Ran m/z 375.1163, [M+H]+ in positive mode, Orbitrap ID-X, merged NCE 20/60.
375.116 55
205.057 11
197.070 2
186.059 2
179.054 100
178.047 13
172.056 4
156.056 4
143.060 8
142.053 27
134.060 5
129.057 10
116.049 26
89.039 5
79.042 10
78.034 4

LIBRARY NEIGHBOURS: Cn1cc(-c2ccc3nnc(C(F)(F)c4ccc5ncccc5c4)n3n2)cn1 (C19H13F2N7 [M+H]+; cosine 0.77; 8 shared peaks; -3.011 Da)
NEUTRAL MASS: 374.1092
FORMULA: C20H12F2N6
FRAGMENTS: 179.054 C10H7F2N+; 178.047 C10H6F2N+; 78.034 C5H4N+
SMILES: FC(F)(c1ccc2ncccc2c1)c1nnc2ccc(-c3ccncc3)nn12
